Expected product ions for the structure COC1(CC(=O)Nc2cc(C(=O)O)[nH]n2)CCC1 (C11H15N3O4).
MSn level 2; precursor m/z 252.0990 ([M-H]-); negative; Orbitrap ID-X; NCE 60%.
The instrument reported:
# MAJOR, above 30% of base peak
65.0140 139.0508
# MODERATE, 5-30%
41.0141 41.9981 82.0405 124.0273 167.0819
# MINOR, below 5%
40.0188 68.0011 93.0340 97.0290 123.0195 135.0559
